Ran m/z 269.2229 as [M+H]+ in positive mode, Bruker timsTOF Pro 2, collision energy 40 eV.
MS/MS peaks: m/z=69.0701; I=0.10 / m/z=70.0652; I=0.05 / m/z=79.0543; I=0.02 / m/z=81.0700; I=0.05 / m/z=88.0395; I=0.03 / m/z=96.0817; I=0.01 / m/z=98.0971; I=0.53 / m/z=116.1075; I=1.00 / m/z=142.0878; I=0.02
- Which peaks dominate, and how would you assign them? 116.1075 C6H14NO+, 98.0971 C6H12N+, 81.0700 C6H9+, 70.0652 C4H8N+, 69.0701 C5H9+
- What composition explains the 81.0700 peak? C6H9+
- From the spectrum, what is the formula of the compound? C15H28N2O2
- Give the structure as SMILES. C1(NC(=O)N2CCCC(CO)C2)CCCCCCC1
